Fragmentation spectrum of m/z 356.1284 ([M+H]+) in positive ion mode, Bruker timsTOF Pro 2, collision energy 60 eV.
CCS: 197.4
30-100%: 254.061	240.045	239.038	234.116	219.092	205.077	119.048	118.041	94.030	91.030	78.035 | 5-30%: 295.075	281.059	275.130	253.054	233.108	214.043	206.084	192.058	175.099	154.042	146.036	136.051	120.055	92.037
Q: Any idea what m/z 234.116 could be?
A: C16H14N2+
Q: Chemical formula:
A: C18H18ClN5O
Q: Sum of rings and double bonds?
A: 12
Q: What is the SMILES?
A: CCc1ccc(Cl)c(CC)c1NC(=O)c1ccnc(-n2cncn2)c1
